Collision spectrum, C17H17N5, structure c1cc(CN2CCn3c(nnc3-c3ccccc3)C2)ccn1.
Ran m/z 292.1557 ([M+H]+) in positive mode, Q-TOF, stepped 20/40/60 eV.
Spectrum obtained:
292.157, 1000;
104.050, 408;
172.087, 132;
158.072, 95;
92.050, 75;
135.092, 62;
93.058, 54;
77.039, 48
